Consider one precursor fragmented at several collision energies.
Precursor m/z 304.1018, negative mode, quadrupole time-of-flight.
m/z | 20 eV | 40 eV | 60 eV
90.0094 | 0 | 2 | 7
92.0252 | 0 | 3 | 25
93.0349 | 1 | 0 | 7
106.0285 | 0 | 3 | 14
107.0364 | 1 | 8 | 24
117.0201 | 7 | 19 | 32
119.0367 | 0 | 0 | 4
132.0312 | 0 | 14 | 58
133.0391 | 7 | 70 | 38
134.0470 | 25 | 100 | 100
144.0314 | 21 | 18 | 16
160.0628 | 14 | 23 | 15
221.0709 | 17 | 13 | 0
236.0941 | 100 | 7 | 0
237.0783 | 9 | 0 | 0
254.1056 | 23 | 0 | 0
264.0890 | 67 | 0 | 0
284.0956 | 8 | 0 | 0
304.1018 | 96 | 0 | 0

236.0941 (C13H10N5-) is most intense at low collision energy but is overtaken by 134.0470 (C5H4N5-) at high collision energy.
Q: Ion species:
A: [M-H]-
Q: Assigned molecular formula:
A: C14H13F2N5O
Q: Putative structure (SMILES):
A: CC(Nc1ncnc2nc[nH]c12)c1ccccc1OC(F)F
